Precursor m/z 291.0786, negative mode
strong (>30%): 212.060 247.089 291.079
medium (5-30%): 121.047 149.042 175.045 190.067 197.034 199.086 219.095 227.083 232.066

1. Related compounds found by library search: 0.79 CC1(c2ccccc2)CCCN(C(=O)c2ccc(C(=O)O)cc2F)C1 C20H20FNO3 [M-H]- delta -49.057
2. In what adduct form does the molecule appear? [M-H]-
3. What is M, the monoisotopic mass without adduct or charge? 292.0859
4. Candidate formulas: C14H13FN2O4 (-0.2 ppm), C11H17ClF4O2 (+1.9 ppm), C11H20ClF3OS (-5.7 ppm), C14H13F5O (-9.5 ppm), C9H19F2O6P (-9.8 ppm); 47 CHNOPSFCl formulas within 10 ppm
5. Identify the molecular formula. C14H13FN2O4
6. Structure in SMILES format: c1cccc(F)c1-c1nc(C(=O)N(C)CC(=O)O)c(C)o1
7. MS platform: Bruker timsTOF Pro 2
8. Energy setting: 20 eV
9. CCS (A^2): 180.2
